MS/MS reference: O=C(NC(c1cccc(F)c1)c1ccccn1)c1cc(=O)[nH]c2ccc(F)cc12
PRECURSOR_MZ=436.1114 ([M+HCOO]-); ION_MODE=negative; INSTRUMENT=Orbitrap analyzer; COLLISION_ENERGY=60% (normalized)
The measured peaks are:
# m/z (Th)  Height
95.0297  4
103.0296  14
120.0249  5
134.0405  3
142.0291  100
162.0354  99
227.0619  4
